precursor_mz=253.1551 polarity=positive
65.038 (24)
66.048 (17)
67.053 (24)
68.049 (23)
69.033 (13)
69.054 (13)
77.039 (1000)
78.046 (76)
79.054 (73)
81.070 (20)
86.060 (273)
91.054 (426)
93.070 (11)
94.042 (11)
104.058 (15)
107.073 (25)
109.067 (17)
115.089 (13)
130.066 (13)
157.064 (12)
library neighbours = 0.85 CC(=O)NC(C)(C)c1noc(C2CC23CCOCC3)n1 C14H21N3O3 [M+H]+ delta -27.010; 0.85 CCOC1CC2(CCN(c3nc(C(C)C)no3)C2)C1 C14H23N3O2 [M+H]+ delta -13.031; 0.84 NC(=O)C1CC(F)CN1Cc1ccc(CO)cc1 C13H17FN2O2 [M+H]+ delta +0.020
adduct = [M+H]+
neutral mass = 252.1474
candidate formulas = C13H20N2O3 (+1.7 ppm), C12H25ClO3 (-5.5 ppm), C7H21N6O2P (+5.8 ppm), C13H23ClF2 (+8.7 ppm), C13H20F4 (-9.1 ppm); 10 CHNOPSFCl formulas within 10 ppm
formula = C13H20N2O3
fragments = 91.054 C7H7+; 86.060 C4H8NO+; 79.054 C6H7+; 78.046 C6H6+; 77.039 C6H5+
smiles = CNC(=O)C1CN(C(=O)C2CC23CCOCC3)C1
name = N-methyl-1-{6-oxaspiro[2.5]octane-1-carbonyl}azetidine-3-carboxamide
instrument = Bruker timsTOF Pro 2
collision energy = 60 eV
ccs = 155.2
